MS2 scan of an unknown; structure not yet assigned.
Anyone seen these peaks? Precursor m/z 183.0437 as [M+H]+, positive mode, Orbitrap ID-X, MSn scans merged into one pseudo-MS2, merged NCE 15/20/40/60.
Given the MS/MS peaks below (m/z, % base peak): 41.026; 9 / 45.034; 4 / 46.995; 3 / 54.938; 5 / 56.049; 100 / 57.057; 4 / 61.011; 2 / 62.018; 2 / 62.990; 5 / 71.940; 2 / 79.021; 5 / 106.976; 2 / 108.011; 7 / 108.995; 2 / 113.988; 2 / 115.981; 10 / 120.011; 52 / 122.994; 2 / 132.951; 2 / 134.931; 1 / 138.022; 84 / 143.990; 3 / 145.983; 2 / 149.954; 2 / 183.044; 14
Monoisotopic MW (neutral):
182.0361
Calculated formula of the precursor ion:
C4H11N2O4S+
What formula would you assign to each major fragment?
138.022 C3H8NO3S+; 120.011 C3H6NO2S+; 56.049 C3H6N+
Write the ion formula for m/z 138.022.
C3H8NO3S+
Observed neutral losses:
CH3NO (formamide (or NH3 + CO)) to 138.022
Predicted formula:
C4H10N2O4S
Anyone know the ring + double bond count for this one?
1
What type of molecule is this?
Organic acids and derivatives > Organic sulfonic acids and derivatives > Organosulfonic acids and derivatives
Functional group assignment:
amide; secondary amine; sulfonic acid
Elucidated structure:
NC(=O)CNCCS(=O)(=O)O
